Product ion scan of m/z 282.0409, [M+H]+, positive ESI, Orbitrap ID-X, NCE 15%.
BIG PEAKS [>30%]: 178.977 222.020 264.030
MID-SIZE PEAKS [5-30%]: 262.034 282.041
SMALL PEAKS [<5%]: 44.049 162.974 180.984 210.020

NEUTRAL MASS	281.0333
PRECURSOR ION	C10H11F3NO3S+
FRAGMENTS	264.030 C10H9F3NO2S+; 222.020 C8H7F3NOS+; 178.977 C6H2F3OS+
NEUTRAL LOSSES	H2O (water) to 264.030; C2H4O2 (acetic acid) to 222.020
FORMULA	C10H10F3NO3S
RDBE	5
GROUPS	carboxylic acid, amide, thiophene, trifluoromethyl
SMILES	CN(CCC(=O)O)C(=O)c1ccsc1C(F)(F)F
